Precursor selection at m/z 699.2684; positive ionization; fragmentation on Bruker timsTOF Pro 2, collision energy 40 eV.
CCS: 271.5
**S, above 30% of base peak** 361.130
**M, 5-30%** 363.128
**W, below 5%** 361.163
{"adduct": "[2M+Na]+", "formula": "C17H23ClN2O3", "rdbe": "7"}
